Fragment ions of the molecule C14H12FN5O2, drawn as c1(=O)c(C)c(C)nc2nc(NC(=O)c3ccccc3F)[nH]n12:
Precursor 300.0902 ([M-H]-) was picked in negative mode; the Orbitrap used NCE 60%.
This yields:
41.014|182 / 41.998|330 / 66.009|406 / 108.056|157 / 133.051|148 / 136.050|189
156.043|140 / 160.050|236 / 170.035|470 / 185.045|1000 / 200.056|588 / 204.051|674
210.066|140 / 238.071|153 / 252.087|148 / 280.082|431
